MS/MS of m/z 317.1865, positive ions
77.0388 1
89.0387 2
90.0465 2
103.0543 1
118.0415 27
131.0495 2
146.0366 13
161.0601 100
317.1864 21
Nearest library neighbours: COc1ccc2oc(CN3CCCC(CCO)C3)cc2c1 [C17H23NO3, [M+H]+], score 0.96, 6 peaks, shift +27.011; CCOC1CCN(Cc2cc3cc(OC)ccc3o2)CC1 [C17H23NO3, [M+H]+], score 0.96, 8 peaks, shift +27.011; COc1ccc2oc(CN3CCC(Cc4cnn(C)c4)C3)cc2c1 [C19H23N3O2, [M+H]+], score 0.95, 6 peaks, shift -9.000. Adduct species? [M+H]+. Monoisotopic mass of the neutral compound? 316.1787. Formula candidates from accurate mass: C13H27F3N2OS (-1.3 ppm), C18H24N2O3 (+1.7 ppm), C16H26F2N2S (+2.4 ppm), C8H22F2N8O3 (+2.9 ppm); 24 CHNOPSFCl formulas within 10 ppm. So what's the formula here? C18H24N2O3. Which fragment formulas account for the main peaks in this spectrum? 161.0601 C10H9O2+, 146.0366 C9H6O2+, 118.0415 C8H6O+. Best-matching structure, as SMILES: C1CC(C(=O)N(C)C)CN(Cc2cc3cc(OC)ccc3o2)C1. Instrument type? Bruker timsTOF Pro 2. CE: stepped 20/40/60 eV. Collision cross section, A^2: 179.8.
